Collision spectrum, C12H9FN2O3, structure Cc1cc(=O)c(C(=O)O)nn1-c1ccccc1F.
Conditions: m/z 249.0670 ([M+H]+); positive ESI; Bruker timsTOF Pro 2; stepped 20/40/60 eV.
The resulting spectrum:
mz 249.068 abund 0.22, mz 231.057 abund 0.71, mz 205.077 abund 0.17, mz 203.062 abund 1.00, mz 160.044 abund 0.75, mz 148.056 abund 0.13, mz 134.040 abund 0.20, mz 133.033 abund 0.21, mz 128.050 abund 0.11, mz 107.030 abund 0.19, mz 101.039 abund 0.10, mz 95.029 abund 0.12
Ion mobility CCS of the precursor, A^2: 147.5
